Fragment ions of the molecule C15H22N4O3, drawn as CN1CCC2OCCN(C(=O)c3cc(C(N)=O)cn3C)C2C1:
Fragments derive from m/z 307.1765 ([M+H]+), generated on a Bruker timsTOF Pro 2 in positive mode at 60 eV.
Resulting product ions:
<mz>151.051 137.072 108.046 133.041 123.056 106.029 80.050 78.034 120.008 105.046 95.061 96.081 95.013 94.029 110.024 96.045 94.067 81.057 108.032 122.024</mz>
<i>1.00 0.40 0.35 0.32 0.29 0.28 0.25 0.16 0.13 0.13 0.11 0.10 0.10 0.09 0.06 0.05 0.05 0.05 0.05 0.05</i>
